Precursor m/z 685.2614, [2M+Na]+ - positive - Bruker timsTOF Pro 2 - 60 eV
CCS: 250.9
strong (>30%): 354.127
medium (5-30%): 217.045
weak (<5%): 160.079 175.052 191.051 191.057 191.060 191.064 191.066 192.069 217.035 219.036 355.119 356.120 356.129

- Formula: C17H21N3O2S
- Formula, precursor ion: C34H42N6NaO4S2+
- Give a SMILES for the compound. Cc1csc(C(NC(=O)NCCc2ccc(O)cc2)C2CC2)n1
